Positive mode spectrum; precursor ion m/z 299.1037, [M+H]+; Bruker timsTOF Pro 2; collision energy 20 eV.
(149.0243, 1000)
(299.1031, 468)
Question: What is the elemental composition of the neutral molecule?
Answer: C16H14N2O4
Question: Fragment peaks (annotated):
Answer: 149.0243 C8H5O3+
Question: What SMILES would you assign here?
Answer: CC1CN(C(=O)c2cccc3c2OCO3)c2cccnc2O1
